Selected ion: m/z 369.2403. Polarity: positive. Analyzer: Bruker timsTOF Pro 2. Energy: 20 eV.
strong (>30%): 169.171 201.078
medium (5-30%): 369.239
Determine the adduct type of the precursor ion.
[M+H]+
Formula:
C20H28N6O
Compound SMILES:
O=C(Nc1ccnn1Cc1ccccn1)N1CCC(CN2CCCCC2)C1
